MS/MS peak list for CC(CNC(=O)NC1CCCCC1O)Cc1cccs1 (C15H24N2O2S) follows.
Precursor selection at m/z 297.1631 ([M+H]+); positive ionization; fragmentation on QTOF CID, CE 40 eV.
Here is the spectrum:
- ABUNDANT, over 30%: 98.097 [C6H12N+]; 81.071 [C6H9+]
- LESS ABUNDANT, 5 to 30%: 97.011 [C5H5S+]; 79.055 [C6H7+]; 116.108 [C6H14NO+]; 139.059 [C8H11S+]
- LOW ABUNDANCE, up to 5%: 137.043 [C8H9S+]
CCS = 167.6
